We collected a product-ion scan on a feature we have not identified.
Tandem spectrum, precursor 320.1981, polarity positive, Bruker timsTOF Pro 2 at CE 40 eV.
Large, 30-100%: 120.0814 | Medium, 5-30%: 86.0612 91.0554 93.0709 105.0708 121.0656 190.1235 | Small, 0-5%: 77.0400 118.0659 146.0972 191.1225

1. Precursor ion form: [M+H]+
2. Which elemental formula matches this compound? C17H25N3O3
3. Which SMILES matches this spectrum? CC(=O)NC(C)C(=O)NCc1ccccc1CN1CCOCC1
